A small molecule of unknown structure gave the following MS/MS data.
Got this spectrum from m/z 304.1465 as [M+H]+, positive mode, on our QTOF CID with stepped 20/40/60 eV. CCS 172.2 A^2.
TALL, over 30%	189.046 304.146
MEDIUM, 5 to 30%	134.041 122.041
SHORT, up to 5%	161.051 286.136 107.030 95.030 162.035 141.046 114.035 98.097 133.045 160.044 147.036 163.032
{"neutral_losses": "H2O (water) to 286.136", "formula": "C16H18FN3O2", "smiles": "CC1CC(O)CCN1C(=O)c1cnn(-c2ccccc2F)c1"}
